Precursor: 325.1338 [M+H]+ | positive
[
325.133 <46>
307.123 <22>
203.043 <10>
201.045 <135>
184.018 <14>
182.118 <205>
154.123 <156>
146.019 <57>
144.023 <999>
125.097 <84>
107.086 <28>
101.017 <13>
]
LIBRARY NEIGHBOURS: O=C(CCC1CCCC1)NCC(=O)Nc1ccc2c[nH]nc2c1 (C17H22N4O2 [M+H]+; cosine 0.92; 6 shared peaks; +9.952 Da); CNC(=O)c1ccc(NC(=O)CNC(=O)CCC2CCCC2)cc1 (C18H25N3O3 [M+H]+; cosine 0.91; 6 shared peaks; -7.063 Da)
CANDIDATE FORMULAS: C12H25N2O4PS (-2.3 ppm), C8H19F3N4O6 (+2.6 ppm), C14H20N4O3S (+2.8 ppm), C12H17FN8S (-4.8 ppm), C11H21F5N2OS (-9.1 ppm); 49 CHNOPSFCl formulas within 10 ppm
FORMULA: C14H20N4O3S
NAME: 2-[2-(3-cyclopentylpropanamido)acetamido]-1,3-thiazole-5-carboxamide
SMILES: NC(=O)c1cnc(NC(=O)CNC(=O)CCC2CCCC2)s1
INSTRUMENT: Bruker timsTOF Pro 2
COLLISION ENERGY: 20 eV
CCS: 182.4
